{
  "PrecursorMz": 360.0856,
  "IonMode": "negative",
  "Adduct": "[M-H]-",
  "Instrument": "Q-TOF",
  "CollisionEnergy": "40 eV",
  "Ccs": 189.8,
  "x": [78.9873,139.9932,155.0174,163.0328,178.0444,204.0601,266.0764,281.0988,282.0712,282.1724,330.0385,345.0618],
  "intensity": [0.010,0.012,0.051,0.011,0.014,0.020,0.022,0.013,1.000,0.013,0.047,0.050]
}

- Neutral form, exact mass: 361.0919
- Which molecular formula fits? C17H19N3O2S2
- Which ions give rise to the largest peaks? 345.0618 C16H15N3O2S2-, 330.0385 C15H12N3O2S2-, 155.0174 C7H7O2S-
- Double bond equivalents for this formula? 10
- Suggested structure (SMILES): Cc1sc2ncnc(NC(C)c3ccc(S(C)(=O)=O)cc3)c2c1C
